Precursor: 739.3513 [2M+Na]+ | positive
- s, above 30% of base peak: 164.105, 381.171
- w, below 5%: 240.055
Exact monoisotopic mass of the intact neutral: 358.1805. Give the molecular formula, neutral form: C19H23FN4O2. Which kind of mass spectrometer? Bruker timsTOF Pro 2. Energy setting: 60 eV. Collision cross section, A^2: 285.2.
